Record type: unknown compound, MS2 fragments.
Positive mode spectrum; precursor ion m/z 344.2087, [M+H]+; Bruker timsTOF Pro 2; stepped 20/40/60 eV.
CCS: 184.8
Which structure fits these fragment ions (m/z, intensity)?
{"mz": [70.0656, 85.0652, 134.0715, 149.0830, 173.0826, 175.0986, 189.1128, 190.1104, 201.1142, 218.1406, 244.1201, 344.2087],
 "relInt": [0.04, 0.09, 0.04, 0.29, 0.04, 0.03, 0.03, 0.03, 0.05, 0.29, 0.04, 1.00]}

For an [M+H]+ ion, the uncharged species has mass 344.2087 - 1.0073 = 343.2014 Da.
Only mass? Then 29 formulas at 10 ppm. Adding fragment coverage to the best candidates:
C18H25N5O2 +1.7 ppm, 100%
C16H30N3O3P -3.1 ppm, 100%
C17H29NO6 +5.6 ppm, 94%
Result: C18H25N5O2 (+1.7 ppm, RDBE 9). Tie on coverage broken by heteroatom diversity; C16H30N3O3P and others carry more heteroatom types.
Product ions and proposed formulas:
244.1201 C12H14N5O+, loss of C6H12O
218.1406 C11H16N5+, loss of C7H10O2
201.1142 C11H13N4+, loss of C7H13NO2
149.0830 C7H9N4+, loss of C11H17NO2
134.0715 C7H8N3+, loss of C11H18N2O2
85.0652 C5H9O+, loss of C13H17N5O
70.0656 C4H8N+, loss of C14H18N4O2; pyrrolinium (proline/pyrrolidine immonium)
Fragment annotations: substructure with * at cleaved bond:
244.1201 *C(=O)N1CCC(Nc2ccc3nc(C)cn3n2)C1
218.1406 *N1CCC(Nc2ccc3nc(C)cn3n2)C1
201.1142 *CCC(C*)Nc1ccc2nc(C)cn2n1
149.0830 *Nc1ccc2nc(C)cn2n1
The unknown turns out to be 1-[3-({2-methylimidazo[1,2-b]pyridazin-6-yl}amino)pyrrolidin-1-yl]-2-(oxan-2-yl)ethan-1-one; its formula is C18H25N5O2 and its SMILES is Cc1cn2nc(NC3CCN(C(=O)CC4CCCCO4)C3)ccc2n1.
